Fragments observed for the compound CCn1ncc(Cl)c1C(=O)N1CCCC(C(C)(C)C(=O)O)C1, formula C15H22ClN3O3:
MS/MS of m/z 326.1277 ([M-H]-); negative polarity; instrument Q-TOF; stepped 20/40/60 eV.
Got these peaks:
mz,Rel. Int. [%],Annotation
326.1282,100,C15H21ClN3O3-
129.0227,63,C5H6ClN2-
102.0124,17,
100.9920,88,C3H2ClN2-
73.9810,7,
72.9732,17,
Ion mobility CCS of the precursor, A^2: 176.4
